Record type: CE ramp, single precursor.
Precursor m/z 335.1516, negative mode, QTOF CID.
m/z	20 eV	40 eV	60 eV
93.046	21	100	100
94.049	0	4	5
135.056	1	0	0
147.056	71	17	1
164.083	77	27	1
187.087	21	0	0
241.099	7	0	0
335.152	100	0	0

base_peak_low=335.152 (C19H19N4O2-); base_peak_high=93.046 (C5H5N2-)
adduct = [M-H]-
formula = C19H20N4O2
smiles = Cc1cn(CC(=O)NCCC(=O)Nc2ccncc2)c2ccccc12
